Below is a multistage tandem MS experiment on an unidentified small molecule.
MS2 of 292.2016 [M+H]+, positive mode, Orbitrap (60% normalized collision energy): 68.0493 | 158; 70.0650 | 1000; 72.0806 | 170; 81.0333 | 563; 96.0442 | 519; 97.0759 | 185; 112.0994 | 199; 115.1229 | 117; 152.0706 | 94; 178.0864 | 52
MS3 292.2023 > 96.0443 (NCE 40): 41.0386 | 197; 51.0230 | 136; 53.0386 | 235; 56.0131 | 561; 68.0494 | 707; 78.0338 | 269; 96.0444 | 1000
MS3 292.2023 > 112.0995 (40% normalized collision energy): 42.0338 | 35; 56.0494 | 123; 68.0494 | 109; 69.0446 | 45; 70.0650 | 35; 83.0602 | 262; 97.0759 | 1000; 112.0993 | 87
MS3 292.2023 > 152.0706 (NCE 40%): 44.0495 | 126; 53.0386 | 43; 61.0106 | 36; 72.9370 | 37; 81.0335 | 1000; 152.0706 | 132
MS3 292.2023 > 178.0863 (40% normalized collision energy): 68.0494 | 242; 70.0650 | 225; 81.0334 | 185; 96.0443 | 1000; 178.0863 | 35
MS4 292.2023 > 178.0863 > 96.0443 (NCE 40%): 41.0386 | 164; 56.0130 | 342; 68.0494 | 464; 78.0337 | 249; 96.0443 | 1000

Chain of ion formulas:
C16H26N3O2+ -(C11H20N2O)-> C5H6NO+
C16H26N3O2+ -(C10H14NO2)-> C6H12N2+
C16H26N3O2+ -(C8H16N2)-> C8H10NO2+
C16H26N3O2+ -(C6H14N2)-> C10H12NO2+ -(C5H6O)-> C5H6NO+
Formula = C16H25N3O2
Smiles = CCN1CCN(C2CCN(C(=O)Cc3ccco3)C2)CC1
